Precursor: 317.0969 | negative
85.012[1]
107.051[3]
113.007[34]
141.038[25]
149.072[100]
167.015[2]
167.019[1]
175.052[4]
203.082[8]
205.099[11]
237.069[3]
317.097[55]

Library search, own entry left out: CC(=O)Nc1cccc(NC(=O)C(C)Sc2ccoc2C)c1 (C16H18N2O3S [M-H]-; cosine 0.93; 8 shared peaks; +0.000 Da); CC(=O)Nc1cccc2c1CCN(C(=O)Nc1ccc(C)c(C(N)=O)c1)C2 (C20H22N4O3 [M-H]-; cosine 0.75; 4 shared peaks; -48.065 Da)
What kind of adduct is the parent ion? [M-H]-
Elemental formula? C16H18N2O3S
Structural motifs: amide, thioether, benzene ring, furan
Putative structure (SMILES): CNC(=O)c1cccc(NC(=O)C(C)Sc2ccoc2C)c1
Which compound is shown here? N-methyl-3-{2-[(2-methylfuran-3-yl)sulfanyl]propanamido}benzamide
Instrument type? Bruker timsTOF Pro 2
CE: 20 eV
Collision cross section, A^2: 177.3
